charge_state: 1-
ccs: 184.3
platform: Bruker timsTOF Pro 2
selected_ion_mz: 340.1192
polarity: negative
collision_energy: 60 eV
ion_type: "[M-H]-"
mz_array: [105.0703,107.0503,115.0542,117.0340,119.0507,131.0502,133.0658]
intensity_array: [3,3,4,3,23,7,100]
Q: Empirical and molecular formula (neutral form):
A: C19H19NO5
Q: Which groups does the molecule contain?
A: carboxylic acid, amide, methoxy, benzene ring
Q: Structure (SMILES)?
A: COc1ccc(CNC(=O)C2CCOc3ccccc32)cc1C(=O)O
Q: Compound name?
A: 5-{[(3,4-dihydro-2H-1-benzopyran-4-yl)formamido]methyl}-2-methoxybenzoic acid
